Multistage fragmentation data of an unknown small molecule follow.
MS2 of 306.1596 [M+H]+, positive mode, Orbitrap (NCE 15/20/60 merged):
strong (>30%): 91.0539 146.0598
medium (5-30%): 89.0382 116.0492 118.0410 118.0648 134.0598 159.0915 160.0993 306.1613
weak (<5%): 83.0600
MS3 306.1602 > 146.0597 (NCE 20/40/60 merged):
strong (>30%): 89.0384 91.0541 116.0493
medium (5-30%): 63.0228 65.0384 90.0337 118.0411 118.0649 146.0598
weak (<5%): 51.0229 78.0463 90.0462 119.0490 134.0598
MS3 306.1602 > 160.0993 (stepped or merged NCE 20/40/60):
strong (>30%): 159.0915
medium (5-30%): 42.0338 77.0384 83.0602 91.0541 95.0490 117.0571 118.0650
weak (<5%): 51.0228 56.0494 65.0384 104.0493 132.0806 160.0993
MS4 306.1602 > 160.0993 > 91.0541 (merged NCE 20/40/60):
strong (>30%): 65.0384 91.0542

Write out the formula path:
C19H20N3O+ -(C10H12N2)-> C9H8NO+
C19H20N3O+ -(C9H8NO)-> C10H12N2+ -(C3H5N2)-> C7H7+
Based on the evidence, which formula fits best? C19H19N3O. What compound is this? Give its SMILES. COc1ccccc1C(C#N)N1N=C(C)CC1c1ccccc1.
